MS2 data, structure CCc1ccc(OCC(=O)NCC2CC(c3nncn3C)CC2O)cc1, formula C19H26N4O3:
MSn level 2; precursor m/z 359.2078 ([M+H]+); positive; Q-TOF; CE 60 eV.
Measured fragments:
77.0391 39 C6H5+
79.0547 44 C6H7+
84.0561 30 C3H6N3+
94.0655 23 C6H8N+
105.0705 30 C8H9+
110.0721 66 C5H8N3+
134.0726 33 C7H8N3+
146.0722 47 C8H8N3+
147.0797 57 C10H11O+
148.0878 72 C8H10N3+
160.0878 41 C9H10N3+
162.1038 100 C9H12N3+
